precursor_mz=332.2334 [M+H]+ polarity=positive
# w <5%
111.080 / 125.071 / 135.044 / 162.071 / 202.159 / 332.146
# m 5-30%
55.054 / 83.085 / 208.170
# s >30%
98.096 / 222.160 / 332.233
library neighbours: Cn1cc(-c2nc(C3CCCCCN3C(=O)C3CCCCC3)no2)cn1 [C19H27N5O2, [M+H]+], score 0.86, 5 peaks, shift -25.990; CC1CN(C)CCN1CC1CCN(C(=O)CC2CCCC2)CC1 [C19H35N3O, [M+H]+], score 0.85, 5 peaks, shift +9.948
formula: C19H29N3O2
fragments: 222.160 C12H20N3O+; 208.170 C13H22NO+; 98.096 C6H12N+; 83.085 C6H11+; 55.054 C4H7+
rdbe: 7
smiles: Cc1ncn(CC2CCN(C(=O)CC3CCCC3)CC2)c(=O)c1C
instrument: Orbitrap ID-X
collision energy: merged NCE 20/30/60
